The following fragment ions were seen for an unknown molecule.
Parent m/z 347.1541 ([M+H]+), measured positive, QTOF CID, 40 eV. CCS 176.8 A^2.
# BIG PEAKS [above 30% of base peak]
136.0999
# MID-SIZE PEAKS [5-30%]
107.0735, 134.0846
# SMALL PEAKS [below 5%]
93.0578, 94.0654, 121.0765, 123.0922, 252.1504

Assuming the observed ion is [M+H]+, M is 347.1541 - 1.0073 = 346.1468 Da.
Mass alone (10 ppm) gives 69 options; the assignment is C17H22N4O2S, error +1.4 ppm, RDBE 9.
Explained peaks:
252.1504 C16H18N3+, loss of CH5NO2S
136.0999 C8H12N2+, loss of C9H11N2O2S
134.0846 C8H10N2+, loss of C9H13N2O2S
121.0765 C7H9N2+, loss of C10H14N2O2S
93.0578 C6H7N+, loss of C11H16N3O2S
Name: 1-{[2-(dimethylamino)pyridin-4-yl]methyl}-N-methyl-2,3-dihydro-1H-indole-6-sulfonamide; Formula: C17H22N4O2S; SMILES: CNS(=O)(=O)c1ccc2c(c1)N(Cc1ccnc(N(C)C)c1)CC2
